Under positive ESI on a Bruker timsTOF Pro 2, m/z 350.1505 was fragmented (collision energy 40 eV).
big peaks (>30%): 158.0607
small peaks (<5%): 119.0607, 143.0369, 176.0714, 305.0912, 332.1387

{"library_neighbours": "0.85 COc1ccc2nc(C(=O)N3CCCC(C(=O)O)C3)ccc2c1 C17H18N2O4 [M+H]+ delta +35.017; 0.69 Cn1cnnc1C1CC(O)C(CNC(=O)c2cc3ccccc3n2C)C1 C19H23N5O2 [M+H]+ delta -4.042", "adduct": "[M+H]+", "formula": "C20H19N3O3", "precursor_ion": "C20H20N3O3+", "fragments": "158.0607 C10H8NO+; 119.0607 C7H7N2+", "smiles": "c1c(OC)ccc2nc(C(=O)Nc3cccc(C(=O)NCC)c3)ccc12"}
